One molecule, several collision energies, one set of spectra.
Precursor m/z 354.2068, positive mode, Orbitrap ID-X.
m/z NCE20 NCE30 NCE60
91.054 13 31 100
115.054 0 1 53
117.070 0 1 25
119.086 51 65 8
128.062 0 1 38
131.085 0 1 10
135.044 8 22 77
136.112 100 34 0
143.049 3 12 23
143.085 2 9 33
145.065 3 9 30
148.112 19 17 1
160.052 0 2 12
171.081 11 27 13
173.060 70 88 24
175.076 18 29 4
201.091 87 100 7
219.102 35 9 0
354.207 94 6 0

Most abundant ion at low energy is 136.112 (C9H14N+); at high energy it is 91.054 (C7H7+).
{"adduct": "[M+H]+", "formula": "C22H27NO3", "smiles": "CC(CNCC1(c2ccc3c(c2)OCO3)CCOCC1)c1ccccc1"}
